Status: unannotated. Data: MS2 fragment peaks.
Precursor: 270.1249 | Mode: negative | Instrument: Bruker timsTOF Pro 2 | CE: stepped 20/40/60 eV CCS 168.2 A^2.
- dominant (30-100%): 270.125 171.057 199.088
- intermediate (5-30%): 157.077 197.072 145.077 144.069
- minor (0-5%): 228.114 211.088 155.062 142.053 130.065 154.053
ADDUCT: [M-H]-
PRECURSOR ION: C15H16N3O2-
FRAGMENTS: 228.114 C13H14N3O-; 211.088 C13H11N2O-; 199.088 C12H11N2O-; 197.072 C12H9N2O-; 171.057 C10H7N2O-; 157.077 C10H9N2-; 145.077 C9H9N2-; 144.069 C9H8N2-
NEUTRAL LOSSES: C2H2O (ketene) to 228.114
FORMULA: C15H17N3O2
GROUPS: amide, benzene ring, indole
SMILES: CC(=O)N1CC(C(=O)Nc2ccc3[nH]c(C)cc3c2)C1
